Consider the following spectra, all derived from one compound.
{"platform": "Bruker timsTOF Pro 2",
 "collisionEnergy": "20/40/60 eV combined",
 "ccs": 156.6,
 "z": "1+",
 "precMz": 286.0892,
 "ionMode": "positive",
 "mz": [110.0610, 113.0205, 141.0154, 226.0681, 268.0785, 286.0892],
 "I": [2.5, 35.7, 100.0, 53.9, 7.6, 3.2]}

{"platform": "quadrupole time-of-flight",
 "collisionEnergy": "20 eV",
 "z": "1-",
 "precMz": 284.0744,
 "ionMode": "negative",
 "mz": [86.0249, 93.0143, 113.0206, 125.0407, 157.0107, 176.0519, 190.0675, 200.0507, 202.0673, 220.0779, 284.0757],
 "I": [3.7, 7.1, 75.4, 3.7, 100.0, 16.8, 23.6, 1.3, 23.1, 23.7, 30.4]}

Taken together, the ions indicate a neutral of 285.0819 from 286.0892 as [M+H]+, 285.0817 from 284.0744 as [M-H]-.
1. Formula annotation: C13H13F2NO4
2. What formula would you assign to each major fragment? from the [M-H]- precursor, 220.0779 C12H11FNO2-; 202.0673 C12H9FNO-; 190.0675 C11H9FNO-; 176.0519 C10H7FNO-; 113.0206 C6H3F2-
3. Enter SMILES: O=C(O)CC1CN(C(=O)c2cc(F)ccc2F)CCO1
